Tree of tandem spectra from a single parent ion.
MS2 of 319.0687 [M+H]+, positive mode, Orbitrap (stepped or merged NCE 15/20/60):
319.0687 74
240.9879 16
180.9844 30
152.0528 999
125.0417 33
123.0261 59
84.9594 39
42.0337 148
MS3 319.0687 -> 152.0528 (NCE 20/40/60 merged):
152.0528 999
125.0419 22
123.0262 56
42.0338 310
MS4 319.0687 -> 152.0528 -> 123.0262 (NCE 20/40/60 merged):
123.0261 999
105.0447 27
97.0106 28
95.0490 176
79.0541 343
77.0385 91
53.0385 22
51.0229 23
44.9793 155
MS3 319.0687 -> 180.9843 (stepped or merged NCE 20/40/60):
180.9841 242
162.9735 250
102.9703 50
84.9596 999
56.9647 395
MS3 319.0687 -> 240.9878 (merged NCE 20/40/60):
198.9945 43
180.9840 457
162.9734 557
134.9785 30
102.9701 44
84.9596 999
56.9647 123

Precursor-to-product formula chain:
C14H15N4OS2+ -(C6H5N3OS)-> C8H10NS+ -(CH3N)-> C7H7S+
Question: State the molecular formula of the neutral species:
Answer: C14H14N4OS2
Question: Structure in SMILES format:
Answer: c1c(C)nc2sc(CN3CCc4sccc4C3)nn2c1=O
